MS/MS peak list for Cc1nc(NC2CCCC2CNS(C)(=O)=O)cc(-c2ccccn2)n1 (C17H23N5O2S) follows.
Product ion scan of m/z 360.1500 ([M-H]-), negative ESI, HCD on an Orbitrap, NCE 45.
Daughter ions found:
dominant, >30%: 93.996 [CH4NO2S-], 185.083 [C10H9N4-], 282.172 [C16H20N5-]
intermediate, 5-30%: 63.962 [O2S-], 78.985 [CH3O2S-]
minor, <5%: 78.973 [HNO2S-]
